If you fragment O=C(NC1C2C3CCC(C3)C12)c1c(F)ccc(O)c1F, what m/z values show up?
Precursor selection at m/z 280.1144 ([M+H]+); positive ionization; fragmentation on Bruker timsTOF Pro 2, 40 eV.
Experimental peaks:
[174.037, 0.04]
[157.010, 1.00]
[129.015, 0.16]
[107.086, 0.21]
[101.020, 0.08]
[91.054, 0.09]
[79.054, 0.64]
[77.039, 0.10]
